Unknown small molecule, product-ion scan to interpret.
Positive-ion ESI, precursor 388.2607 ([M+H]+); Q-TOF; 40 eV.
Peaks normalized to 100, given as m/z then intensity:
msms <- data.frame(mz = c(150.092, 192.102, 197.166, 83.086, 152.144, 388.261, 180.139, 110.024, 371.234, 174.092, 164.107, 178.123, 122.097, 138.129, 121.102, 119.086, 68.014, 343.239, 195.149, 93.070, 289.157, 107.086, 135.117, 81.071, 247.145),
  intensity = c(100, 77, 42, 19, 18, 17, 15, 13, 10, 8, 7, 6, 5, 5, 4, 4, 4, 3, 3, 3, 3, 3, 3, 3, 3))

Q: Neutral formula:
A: C22H33N3O3
Q: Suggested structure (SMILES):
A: Cc1onc(C2CCCCC2)c1C(=O)N1CCC2CC(CC(N)=O)CCC2C1
